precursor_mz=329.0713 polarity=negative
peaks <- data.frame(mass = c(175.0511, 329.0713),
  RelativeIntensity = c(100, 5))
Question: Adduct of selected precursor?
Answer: [M-H]-
Question: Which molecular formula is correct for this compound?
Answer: C15H14N4O3S
Question: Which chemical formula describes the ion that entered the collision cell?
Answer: C15H13N4O3S-
Question: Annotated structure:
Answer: CC(=O)Nc1nc(Cn2c(-c3ccccc3C)noc2=O)cs1
Question: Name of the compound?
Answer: N-(4-{[3-(2-methylphenyl)-5-oxo-4,5-dihydro-1,2,4-oxadiazol-4-yl]methyl}-1,3-thiazol-2-yl)acetamide
Question: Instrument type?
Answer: Bruker timsTOF Pro 2
Question: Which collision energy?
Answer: 20 eV
Question: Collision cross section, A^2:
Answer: 169.4
